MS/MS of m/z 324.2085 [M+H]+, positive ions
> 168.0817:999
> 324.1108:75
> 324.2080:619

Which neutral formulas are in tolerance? C19H30ClNO (-1.1 ppm), C12H27ClFN7 (+3.6 ppm), C20H25N3O (+4.5 ppm), C14H30FN3O2S (-9.4 ppm); 15 CHNOPSFCl formulas within 10 ppm
Which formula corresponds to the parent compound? C20H25N3O
What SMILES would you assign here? C1(C(=O)NC)CCCCC1NC(c1ccccc1)c1ccccn1
State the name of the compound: N-methyl-2-{[phenyl(pyridin-2-yl)methyl]amino}cyclohexane-1-carboxamide
Instrument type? Bruker timsTOF Pro 2
Which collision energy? 20 eV
